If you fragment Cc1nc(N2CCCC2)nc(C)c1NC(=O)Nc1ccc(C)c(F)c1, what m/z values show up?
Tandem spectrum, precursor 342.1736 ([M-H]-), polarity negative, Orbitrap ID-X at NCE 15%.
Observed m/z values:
124.057  100 <C7H7FN->
191.130  16 <C10H15N4->
217.110  11 <C11H13N4O->
342.175  11 <C18H21FN5O->
